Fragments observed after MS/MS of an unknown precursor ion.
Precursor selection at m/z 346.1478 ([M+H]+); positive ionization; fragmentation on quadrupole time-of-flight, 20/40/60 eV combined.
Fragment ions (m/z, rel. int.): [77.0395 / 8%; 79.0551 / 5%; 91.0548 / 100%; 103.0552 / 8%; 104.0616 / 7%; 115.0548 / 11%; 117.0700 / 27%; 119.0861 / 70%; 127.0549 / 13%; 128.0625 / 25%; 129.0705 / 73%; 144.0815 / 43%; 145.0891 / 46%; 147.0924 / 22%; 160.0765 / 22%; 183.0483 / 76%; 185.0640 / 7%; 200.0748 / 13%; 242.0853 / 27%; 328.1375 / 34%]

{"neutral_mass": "345.1399", "precursor_ion": "C19H24NO3S+", "fragments": "183.0483 C9H11O2S+, 145.0891 C10H11N+, 129.0705 C10H9+, 119.0861 C9H11+, 91.0548 C7H7+", "diagnostic_ions": "91.0548 = benzyl/tropylium", "formula": "C19H23NO3S", "rdbe": "9", "groups": "alcohol, sulfonamide, benzene ring, pyrrolidine", "smiles": "CC(C)c1ccc(S(=O)(=O)N2CC(O)CC2c2ccccc2)cc1"}
